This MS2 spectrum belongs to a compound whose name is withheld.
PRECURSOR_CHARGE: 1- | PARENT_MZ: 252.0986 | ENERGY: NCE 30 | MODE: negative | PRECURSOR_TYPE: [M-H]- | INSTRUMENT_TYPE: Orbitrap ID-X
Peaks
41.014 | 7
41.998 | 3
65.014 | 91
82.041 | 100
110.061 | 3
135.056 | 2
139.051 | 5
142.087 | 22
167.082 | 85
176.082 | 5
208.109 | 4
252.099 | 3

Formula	C11H15N3O4
Smiles	COC1(CC(=O)Nc2cc(C(=O)O)[nH]n2)CCC1
